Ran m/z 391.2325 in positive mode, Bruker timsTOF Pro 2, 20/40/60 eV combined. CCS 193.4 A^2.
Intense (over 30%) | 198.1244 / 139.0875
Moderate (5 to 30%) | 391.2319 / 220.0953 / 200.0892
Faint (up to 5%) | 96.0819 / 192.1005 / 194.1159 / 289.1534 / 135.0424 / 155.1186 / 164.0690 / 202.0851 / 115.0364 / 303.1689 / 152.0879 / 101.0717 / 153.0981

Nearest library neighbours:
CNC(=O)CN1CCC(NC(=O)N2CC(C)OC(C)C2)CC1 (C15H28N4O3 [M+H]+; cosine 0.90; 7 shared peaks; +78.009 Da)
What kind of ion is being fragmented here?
[M+H]+
Deduce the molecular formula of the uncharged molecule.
C18H29F3N4O2
What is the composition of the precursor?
C18H30F3N4O2+
Which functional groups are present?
amide; tertiary amine; urea; piperidine; trifluoromethyl
Tentative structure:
CNC(=O)CN1CCC(NC(=O)N2CCC(C(F)(F)F)C3(CCC3)C2)CC1
Known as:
N-{1-[(methylcarbamoyl)methyl]piperidin-4-yl}-9-(trifluoromethyl)-6-azaspiro[3.5]nonane-6-carboxamide
